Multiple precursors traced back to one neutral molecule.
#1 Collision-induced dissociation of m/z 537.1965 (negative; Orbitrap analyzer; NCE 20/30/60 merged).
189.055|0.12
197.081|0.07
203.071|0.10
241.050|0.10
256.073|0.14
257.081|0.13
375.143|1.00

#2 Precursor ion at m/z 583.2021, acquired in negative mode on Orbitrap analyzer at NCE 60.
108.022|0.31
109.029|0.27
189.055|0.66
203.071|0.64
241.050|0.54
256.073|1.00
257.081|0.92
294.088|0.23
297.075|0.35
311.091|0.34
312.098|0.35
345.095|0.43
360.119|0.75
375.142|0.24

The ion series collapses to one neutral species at 538.2038 from 537.1965 as [M-H]-, 538.2039 from 583.2021 as [M+HCOO]-.
Question: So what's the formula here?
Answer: C26H34O12
Question: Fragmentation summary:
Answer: from the [M+HCOO]- precursor, 360.119 C19H20O7-; 257.081 C15H13O4-; 256.073 C15H12O4-; 203.071 C12H11O3-; 189.055 C11H9O3-
Question: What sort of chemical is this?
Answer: Lignan glycosides
Question: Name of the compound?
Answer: (+)-Cycloolivil glucoside
Question: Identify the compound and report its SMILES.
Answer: C1(O)C(CO)OC(Oc2ccc(C3c4cc(O)c(OC)cc4CC(O)(CO)C3CO)cc2OC)C(O)C1O
Question: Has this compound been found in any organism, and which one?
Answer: Stereospermum cylindricum
